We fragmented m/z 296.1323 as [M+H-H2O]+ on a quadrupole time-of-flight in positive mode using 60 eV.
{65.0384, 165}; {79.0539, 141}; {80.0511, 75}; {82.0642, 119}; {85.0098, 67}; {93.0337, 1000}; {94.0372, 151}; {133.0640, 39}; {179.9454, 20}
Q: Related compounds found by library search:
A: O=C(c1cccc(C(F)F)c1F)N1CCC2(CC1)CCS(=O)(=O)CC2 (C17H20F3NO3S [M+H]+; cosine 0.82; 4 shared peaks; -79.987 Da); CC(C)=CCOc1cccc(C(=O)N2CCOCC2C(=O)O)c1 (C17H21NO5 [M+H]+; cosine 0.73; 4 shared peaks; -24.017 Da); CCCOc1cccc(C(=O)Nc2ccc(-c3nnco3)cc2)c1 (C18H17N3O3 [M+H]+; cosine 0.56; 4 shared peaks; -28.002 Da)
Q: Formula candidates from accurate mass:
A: C10H18F3N5O3 (-1.9 ppm), C15H23NO4S (+2.6 ppm), C13H25F2NOS2 (+3.3 ppm), C16H16FN5O (+5.4 ppm); 32 CHNOPSFCl formulas within 10 ppm
Q: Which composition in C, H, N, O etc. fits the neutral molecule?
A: C15H23NO4S
Q: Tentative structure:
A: CC(C)Oc1ccc(S(=O)(=O)N(C)CC2(CO)CC2)cc1
